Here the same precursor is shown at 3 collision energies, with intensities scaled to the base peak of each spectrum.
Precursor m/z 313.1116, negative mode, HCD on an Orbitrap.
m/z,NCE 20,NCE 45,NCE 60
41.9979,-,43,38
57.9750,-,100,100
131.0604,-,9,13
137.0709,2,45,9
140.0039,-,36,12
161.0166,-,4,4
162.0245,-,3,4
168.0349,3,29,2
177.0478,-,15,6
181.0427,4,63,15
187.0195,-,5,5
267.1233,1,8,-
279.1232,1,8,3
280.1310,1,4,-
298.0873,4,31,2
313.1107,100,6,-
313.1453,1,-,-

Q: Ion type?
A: [M-H]-
Q: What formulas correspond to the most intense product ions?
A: 298.0873 C15H14N4OS-; 181.0427 C8H9N2OS-; 177.0478 C9H9N2S-; 168.0349 C7H8N2OS-; 140.0039 C5H4N2OS-; 137.0709 C7H9N2O-; 131.0604 C8H7N2-; 41.9979 CNO-
Q: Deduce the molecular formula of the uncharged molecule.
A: C16H18N4OS
Q: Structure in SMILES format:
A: CCCc1cc(=O)nc(SCc2nc3ccccc3n2C)[nH]1
